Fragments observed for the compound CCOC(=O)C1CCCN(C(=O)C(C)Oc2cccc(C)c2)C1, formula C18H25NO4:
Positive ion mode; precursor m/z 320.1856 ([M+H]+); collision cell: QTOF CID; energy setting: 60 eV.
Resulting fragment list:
S [over 30%]	91.0547	84.0809
M [5 to 30%]	156.1022	115.0549	112.0761	110.0968	82.0654
Ion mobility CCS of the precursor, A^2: 176.2
